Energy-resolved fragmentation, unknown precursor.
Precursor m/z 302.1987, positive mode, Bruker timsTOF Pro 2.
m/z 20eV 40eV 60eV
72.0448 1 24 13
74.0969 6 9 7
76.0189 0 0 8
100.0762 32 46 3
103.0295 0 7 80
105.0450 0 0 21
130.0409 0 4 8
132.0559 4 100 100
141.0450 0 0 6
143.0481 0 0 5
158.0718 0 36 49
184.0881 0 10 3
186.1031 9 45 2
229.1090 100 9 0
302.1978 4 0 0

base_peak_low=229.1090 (C12H13N4O+); base_peak_high=132.0559 (C7H6N3+)
ADDUCT	[M+H]+
FRAGMENTS	229.1090 C12H13N4O+; 186.1031 C11H12N3+; 158.0718 C9H8N3+; 132.0559 C7H6N3+; 105.0450 C6H5N2+; 103.0295 C6H3N2+; 100.0762 C5H10NO+; 72.0448 C3H6NO+
FORMULA	C16H23N5O
SMILES	CCN(CC)C(=O)NC1CCN(c2ccc(C#N)cn2)CC1
NAME	1-[1-(5-cyanopyridin-2-yl)piperidin-4-yl]-3,3-diethylurea
